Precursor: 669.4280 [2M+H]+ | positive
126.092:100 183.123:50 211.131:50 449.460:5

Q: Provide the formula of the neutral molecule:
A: C16H26N6O2
Q: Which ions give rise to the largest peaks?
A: 211.131 C8H15N6O+; 126.092 C7H12NO+
Q: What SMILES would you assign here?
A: O=C(CC1CCCCC1)NC1CCC(C(=O)Nc2nnn[nH]2)CC1
Q: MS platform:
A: Bruker timsTOF Pro 2
Q: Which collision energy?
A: 60 eV
Q: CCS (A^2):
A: 277.6
